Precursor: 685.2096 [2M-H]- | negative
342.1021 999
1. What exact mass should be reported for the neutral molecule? 343.1090
2. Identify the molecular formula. C15H21NO6S
3. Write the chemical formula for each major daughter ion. 342.1021 C15H20NO6S-
4. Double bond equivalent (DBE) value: 6
5. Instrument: Bruker timsTOF Pro 2
6. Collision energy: 20 eV
7. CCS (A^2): 241.0
